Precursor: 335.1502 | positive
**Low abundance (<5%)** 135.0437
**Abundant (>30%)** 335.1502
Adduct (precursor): [M+H]+
Formula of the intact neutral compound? C19H18N4O2
Best-matching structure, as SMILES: COc1ccc(-c2nc(CCn3c(C)nc4ccccc43)no2)cc1
MS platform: Orbitrap ID-X
Which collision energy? NCE 20
